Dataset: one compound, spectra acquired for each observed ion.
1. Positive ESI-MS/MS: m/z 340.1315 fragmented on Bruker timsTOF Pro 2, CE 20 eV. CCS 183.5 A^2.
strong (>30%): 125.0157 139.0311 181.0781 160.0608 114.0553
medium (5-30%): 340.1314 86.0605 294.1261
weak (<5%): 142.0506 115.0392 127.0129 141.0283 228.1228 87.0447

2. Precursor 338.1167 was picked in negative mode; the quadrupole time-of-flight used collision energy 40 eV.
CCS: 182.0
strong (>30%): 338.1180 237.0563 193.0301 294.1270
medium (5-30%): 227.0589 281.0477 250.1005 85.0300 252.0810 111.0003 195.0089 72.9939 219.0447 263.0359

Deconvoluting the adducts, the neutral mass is 339.1242 from 340.1315 as [M+H]+, 339.1240 from 338.1167 as [M-H]-.
{"formula": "C17H22ClNO4", "fragments": "from the [M+H]+ precursor, 181.0781 C11H14Cl+, 160.0608 C6H10NO4+, 125.0157 C7H6Cl+, 114.0553 C5H8NO2+, 86.0605 C4H8NO+", "smiles": "CCC(C)C(NC(=O)C1CCC(C(=O)O)O1)c1ccc(Cl)cc1"}
